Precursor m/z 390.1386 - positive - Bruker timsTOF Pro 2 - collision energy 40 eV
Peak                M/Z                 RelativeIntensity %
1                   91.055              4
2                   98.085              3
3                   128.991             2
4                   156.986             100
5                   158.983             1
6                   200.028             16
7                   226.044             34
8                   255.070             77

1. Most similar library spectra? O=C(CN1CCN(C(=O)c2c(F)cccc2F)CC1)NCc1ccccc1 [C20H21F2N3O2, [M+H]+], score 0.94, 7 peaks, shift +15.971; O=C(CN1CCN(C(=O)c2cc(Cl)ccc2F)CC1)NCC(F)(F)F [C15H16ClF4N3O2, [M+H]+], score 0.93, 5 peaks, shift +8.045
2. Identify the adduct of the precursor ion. [M+H]+
3. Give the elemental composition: C20H21ClFN3O2
4. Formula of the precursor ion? C20H22ClFN3O2+
5. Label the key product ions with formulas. 255.070 C12H13ClFN2O+; 226.044 C11H10ClFNO+; 200.028 C9H8ClFNO+; 156.986 C7H3ClFO+
6. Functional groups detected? amide; tertiary amine; benzene ring; piperazine; aryl fluoride; aryl chloride
7. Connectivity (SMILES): O=C(CN1CCN(C(=O)c2c(F)cccc2Cl)CC1)NCc1ccccc1
